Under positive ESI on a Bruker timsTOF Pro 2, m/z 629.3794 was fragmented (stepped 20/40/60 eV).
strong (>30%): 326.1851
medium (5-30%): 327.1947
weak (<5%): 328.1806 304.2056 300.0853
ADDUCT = [2M+Na]+
NEUTRAL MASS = 303.1947
FORMULA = C17H25N3O2
PRECURSOR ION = C34H50N6NaO4+
